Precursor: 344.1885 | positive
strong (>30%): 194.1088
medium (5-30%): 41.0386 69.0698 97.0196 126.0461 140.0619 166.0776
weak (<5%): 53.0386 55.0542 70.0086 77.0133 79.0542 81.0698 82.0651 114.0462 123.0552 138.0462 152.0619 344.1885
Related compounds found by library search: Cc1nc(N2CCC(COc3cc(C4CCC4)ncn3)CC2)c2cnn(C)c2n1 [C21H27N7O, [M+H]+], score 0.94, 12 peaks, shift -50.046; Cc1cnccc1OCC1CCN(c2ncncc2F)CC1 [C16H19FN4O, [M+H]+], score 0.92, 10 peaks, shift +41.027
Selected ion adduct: [M+H]+
Top-ranked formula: C18H22FN5O
Precursor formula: C18H23FN5O+
Note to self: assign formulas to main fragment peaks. 194.1088 C10H13FN3+; 140.0619 C6H7FN3+; 126.0461 C5H5FN3+; 97.0196 C4H2FN2+; 69.0698 C5H9+
Which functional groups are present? piperidine; pyrimidine; aryl fluoride
Give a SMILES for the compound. Fc1cncnc1N1CCC(COc2cc(C3CCC3)ncn2)CC1
Instrument: Orbitrap ID-X, MSn scans merged into one pseudo-MS2
Which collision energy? merged NCE 15/20/40/60
